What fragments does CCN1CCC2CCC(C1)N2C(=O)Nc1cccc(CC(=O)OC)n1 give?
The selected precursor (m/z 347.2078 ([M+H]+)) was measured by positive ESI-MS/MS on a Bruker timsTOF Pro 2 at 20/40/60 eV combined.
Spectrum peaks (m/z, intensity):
major, > 30 %: 133.040 [C7H5N2O+],155.155 [C9H19N2+],193.061 [C9H9N2O3+]
moderate, 5–30 %: 105.045 [C6H5N2+],106.029 [C6H4NO+],161.035 [C8H5N2O2+],347.208 [C18H27N4O3+]
minor, ≤ 5 %: 78.035 [C5H4N+],98.097 [C6H12N+]
